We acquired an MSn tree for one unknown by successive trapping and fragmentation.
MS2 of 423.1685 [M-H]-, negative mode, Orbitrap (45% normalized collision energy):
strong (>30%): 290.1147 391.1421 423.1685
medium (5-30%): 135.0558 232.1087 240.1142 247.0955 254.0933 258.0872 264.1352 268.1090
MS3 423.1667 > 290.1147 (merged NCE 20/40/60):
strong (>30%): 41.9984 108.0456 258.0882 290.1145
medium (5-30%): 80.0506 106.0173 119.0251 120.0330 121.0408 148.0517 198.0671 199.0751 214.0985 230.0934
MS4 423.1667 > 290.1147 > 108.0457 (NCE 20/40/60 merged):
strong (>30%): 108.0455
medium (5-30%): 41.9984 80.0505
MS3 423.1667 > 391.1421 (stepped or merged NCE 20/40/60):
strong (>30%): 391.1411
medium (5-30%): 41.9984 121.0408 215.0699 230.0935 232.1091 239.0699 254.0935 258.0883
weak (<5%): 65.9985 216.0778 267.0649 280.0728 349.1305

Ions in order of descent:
C22H23N4O5- -(CH4O)-> C21H19N4O4-
Q: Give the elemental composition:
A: C22H24N4O5
Q: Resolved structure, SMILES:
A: COC(=O)C1CCN(C(=O)c2cn(C)c3c(=O)n(Cc4ccccc4)c(=O)[nH]c23)CC1
